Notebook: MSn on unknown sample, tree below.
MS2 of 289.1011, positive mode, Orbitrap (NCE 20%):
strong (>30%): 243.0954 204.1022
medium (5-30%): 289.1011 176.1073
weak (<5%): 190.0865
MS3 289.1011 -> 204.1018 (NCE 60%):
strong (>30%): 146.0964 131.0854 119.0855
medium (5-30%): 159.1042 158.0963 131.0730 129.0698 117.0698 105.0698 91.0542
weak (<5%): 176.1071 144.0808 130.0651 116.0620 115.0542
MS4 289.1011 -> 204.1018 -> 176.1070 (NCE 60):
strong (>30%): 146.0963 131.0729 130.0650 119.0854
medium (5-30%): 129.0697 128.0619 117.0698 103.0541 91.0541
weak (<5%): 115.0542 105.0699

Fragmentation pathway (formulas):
C15H17N2O2S+ -(C3H3NS)-> C12H14NO2+ -(CO)-> C11H14NO+
Determine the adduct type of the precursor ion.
[M+H]+
What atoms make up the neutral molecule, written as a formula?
C15H16N2O2S
Proposed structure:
Cc1cccc2c1CCN(Cc1nccs1)C2C(=O)O
